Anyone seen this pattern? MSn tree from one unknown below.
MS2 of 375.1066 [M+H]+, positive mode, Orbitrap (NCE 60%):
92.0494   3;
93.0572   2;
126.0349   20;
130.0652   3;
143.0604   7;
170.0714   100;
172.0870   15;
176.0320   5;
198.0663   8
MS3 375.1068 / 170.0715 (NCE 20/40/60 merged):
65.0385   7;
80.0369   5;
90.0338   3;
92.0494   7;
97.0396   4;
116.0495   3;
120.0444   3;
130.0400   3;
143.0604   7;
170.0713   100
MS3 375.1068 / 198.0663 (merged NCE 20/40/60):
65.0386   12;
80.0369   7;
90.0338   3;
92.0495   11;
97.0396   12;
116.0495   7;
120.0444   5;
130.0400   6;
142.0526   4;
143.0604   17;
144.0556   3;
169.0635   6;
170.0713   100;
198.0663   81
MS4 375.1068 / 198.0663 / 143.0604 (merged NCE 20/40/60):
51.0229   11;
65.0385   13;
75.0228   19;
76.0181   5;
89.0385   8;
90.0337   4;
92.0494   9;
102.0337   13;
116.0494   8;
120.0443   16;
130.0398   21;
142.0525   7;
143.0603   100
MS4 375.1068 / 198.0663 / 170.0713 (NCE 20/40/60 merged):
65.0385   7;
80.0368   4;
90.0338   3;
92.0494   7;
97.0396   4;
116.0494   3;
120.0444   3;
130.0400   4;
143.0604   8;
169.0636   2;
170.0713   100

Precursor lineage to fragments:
C18H14F3N4O2+, minus C8H6F3NO2 gives C10H8N3+
C18H14F3N4O2+, minus C7H6F3NO gives C11H8N3O+, minus C2HNO gives C9H7N2+
C18H14F3N4O2+, minus C7H6F3NO gives C11H8N3O+, minus CO gives C10H8N3+
- Proposed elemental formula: C18H13F3N4O2
- What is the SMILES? O=C(Nc1ccc(OC(F)F)cc1F)c1cccc(Nc2ncccn2)c1
